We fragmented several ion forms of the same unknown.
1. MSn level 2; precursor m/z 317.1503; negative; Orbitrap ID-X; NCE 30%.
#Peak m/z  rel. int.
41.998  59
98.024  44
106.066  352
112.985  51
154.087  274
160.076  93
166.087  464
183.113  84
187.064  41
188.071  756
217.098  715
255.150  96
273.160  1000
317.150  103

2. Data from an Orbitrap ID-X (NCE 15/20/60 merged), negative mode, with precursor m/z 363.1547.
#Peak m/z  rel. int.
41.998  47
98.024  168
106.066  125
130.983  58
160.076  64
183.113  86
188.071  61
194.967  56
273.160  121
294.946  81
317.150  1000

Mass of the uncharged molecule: 318.1576 from 317.1503 as [M-H]-; 318.1565 from 363.1547 as [M+HCOO]-.
FORMULA: C17H22N2O4
FRAGMENTS: from the [M+HCOO]- precursor, 317.150 C17H21N2O4-; 273.160 C16H21N2O2-; 183.113 C9H15N2O2-; 106.066 C7H8N-; 98.024 C4H4NO2-
SMILES: Cc1ccc(NC(=O)C2CC(=O)N(CC(C)C)C2)cc1C(=O)O
